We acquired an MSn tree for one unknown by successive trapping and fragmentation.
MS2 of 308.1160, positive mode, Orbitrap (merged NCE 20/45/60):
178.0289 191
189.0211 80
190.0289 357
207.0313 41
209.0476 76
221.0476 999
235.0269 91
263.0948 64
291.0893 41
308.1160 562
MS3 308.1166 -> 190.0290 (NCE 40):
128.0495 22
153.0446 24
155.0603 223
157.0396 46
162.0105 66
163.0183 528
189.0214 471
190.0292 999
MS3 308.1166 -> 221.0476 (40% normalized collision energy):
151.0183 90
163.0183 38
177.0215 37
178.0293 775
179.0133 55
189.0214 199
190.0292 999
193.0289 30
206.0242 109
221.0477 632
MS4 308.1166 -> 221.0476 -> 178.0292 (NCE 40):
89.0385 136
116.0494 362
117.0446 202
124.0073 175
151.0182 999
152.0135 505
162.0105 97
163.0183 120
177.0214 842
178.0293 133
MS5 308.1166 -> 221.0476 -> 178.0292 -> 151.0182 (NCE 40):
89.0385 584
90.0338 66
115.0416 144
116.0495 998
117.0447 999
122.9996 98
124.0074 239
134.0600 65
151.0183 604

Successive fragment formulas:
C15H19ClN3O2+ -(C4H9NO)-> C11H10ClN2O+ -(C2H3O)-> C9H7ClN2+ -(CHN)-> C8H6ClN+
{"adduct": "[M+H]+", "formula": "C15H18ClN3O2", "smiles": "COc1ccc2ncc(Cl)c(NCC(C)(C)C(N)=O)c2c1", "name": "3-[(3-chloro-6-methoxyquinolin-4-yl)amino]-2,2-dimethylpropanamide"}
